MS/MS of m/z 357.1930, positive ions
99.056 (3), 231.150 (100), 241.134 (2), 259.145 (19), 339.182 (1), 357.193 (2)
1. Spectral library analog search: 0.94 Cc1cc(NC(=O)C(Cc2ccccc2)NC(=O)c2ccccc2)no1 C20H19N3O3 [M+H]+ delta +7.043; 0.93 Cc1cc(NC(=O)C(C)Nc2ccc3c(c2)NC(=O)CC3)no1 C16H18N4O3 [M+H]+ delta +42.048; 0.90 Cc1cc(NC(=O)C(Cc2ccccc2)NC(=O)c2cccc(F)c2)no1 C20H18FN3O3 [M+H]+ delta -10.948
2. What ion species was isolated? [M+H]+
3. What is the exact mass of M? 356.1848
4. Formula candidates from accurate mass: C19H24N4O3 (+2.5 ppm), C18H29ClN2O3 (-2.7 ppm), C15H30ClFN2O4 (-5.9 ppm), C17H34Cl2O3 (-7.8 ppm), C16H25F5N2O (-8.4 ppm); 48 CHNOPSFCl formulas within 10 ppm
5. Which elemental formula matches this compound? C19H24N4O3
6. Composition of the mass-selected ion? C19H25N4O3+
7. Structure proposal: CCCCC(Nc1ccc2c(c1)NC(=O)CC2)C(=O)Nc1cc(C)on1
8. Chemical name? N-(5-methyl-1,2-oxazol-3-yl)-2-[(2-oxo-1,2,3,4-tetrahydroquinolin-7-yl)amino]hexanamide
9. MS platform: Bruker timsTOF Pro 2
10. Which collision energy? 20 eV
11. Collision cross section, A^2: 193.8
